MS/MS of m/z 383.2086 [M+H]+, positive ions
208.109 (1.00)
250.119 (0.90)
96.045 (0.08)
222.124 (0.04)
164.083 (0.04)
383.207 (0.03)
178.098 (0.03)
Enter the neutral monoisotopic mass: 382.2005
Formulas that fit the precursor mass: C13H28ClFN8O2 (+1.4 ppm), C21H26N4O3 (+2.2 ppm), C16H35ClN4S2 (+5.6 ppm), C19H36Cl2O3 (-7.4 ppm), C26H26N2O (-8.3 ppm); 62 CHNOPSFCl formulas within 10 ppm
Which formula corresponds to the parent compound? C21H26N4O3
Candidate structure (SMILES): Cc1nc(N2CCOCC2)[nH]c(=O)c1CCC(=O)N1c2ccccc2CC1C
MS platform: Bruker timsTOF Pro 2
Energy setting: stepped 20/40/60 eV
Collision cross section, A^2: 201.6
